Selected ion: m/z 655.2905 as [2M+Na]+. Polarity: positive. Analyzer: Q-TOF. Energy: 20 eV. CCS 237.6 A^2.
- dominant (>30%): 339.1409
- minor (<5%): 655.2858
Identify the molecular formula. C14H19F3N4O
